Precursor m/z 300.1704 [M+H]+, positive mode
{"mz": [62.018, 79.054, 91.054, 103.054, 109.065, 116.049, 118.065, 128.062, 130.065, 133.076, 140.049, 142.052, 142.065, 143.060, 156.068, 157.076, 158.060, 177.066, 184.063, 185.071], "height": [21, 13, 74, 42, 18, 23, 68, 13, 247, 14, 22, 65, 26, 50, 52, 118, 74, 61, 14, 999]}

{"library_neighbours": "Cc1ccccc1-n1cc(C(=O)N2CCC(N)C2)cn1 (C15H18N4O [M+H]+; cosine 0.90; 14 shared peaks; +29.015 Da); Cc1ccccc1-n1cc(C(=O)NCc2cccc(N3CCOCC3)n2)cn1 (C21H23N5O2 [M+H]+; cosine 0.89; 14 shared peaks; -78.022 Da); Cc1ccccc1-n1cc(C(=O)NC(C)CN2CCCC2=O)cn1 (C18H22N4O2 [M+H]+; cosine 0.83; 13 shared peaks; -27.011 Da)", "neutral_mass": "299.1634", "candidate_formulas": "C17H21N3O2 (-0.8 ppm), C9H23ClFN7O (-1.8 ppm), C12H22ClN7 (+2.0 ppm), C11H27Cl2N5 (-4.1 ppm); 12 CHNOPSFCl formulas within 5 ppm", "formula": "C17H21N3O2", "fragments": "185.071 C11H9N2O+; 177.066 C9H9N2O2+; 157.076 C10H9N2+; 142.052 C9H6N2+; 91.054 C7H7+", "groups": "amide, benzene ring, pyrazole", "smiles": "Cc1ccccc1-n1cc(C(=O)NCC2CCCOC2)cn1", "instrument": "Orbitrap ID-X", "collision_energy": "NCE 60%"}
